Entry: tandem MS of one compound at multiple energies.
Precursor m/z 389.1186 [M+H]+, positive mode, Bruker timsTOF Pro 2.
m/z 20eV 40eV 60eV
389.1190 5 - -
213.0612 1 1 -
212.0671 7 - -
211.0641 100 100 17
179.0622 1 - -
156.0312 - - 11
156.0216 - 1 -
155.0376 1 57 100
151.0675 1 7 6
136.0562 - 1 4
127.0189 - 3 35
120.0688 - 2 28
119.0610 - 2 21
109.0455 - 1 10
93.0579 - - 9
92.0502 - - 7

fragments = 155.0376 C7H8ClN2+
formula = C19H18ClFN4O2
name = N-[4-chloro-3-({[3-(3-fluoro-4-methylphenyl)-1,2,4-oxadiazol-5-yl]methyl}amino)phenyl]propanamide
smiles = CCC(=O)Nc1ccc(Cl)c(NCc2nc(-c3ccc(C)c(F)c3)no2)c1
